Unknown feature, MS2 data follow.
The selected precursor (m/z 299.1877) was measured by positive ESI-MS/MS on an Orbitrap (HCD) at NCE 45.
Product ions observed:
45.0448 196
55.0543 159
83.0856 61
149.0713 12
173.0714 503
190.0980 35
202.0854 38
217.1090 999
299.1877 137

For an [M+H]+ ion, the uncharged species has mass 299.1877 - 1.0073 = 298.1804 Da.
7 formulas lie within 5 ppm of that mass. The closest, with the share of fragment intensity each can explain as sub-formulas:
C14H23FN4O2 -0.3 ppm, 21%
C15H27N2O2P -2.0 ppm, 21%
C9H24ClFN8 +2.6 ppm, 98%
C17H22N4O +3.6 ppm, 100%
Tied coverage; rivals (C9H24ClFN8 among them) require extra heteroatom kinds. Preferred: C17H22N4O, +3.6 ppm, RDBE 9.
So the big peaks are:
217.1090 C11H13N4O+, loss of C6H10
202.0854 C10H10N4O+, loss of C7H13
83.0856 C6H11+, loss of C11H12N4O
55.0543 C4H7+, loss of C13H16N4O
Structural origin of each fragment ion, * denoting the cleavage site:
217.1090 *Nc1cc(Nc2ccc(OC)cc2)ncn1
202.0854 *Nc1cc(Nc2ccc(O*)cc2)ncn1
83.0856 *C1CCCCC1
Result: VUT-MK142 | C17H22N4O | c1cc(Nc2cc(NC3CCCCC3)ncn2)ccc1OC
